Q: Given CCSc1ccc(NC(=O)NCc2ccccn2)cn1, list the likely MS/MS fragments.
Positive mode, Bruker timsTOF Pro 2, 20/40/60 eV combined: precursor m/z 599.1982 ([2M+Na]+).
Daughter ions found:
mz,intensity
131.0586,19
203.0227,5
203.0267,3
311.0933,100
Ion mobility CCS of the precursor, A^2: 237.5
